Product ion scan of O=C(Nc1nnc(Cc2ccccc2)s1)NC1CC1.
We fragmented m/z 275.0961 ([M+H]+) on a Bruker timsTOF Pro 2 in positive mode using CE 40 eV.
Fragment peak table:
#m/z	Intensity	assignment
75.002	0.20
83.991	0.03	C3H2NS+
85.970	0.10
91.055	0.86	C7H7+
114.013	0.82	C3H4N3S+
117.058	0.04
139.992	0.28	C4H2N3OS+
150.038	0.06
175.033	0.10	C9H7N2S+
192.060	1.00	C9H10N3S+
218.039	0.28	C10H8N3OS+
